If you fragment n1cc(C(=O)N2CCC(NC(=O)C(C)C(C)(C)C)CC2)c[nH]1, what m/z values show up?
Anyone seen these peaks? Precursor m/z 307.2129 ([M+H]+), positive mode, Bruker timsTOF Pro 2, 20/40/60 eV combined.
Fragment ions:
Large: 195.1249 [C9H15N4O+],95.0245 [C4H3N2O+]. Medium: 178.0983 [C9H12N3O+],307.2136 [C16H27N4O2+],85.1020 [C6H13+],84.0816 [C5H10N+],213.1969 [C12H25N2O+]. Small: 101.1078 [C5H13N2+],113.0966 [C7H13O+].
Ion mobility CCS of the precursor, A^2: 175.7
